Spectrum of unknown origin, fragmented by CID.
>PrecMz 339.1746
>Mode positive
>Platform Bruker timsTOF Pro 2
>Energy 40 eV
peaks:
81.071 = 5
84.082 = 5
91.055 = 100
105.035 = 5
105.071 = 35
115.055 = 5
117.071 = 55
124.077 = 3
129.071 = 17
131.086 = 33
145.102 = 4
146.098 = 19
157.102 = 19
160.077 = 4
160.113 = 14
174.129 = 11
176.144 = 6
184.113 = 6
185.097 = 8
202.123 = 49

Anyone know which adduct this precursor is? [M+H]+. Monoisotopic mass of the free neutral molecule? 338.1664. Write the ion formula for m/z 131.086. C10H11+. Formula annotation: C17H26N2O3S. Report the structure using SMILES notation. CCS(=O)(=O)CCNC(=O)N1CCCC(c2ccccc2)CC1.
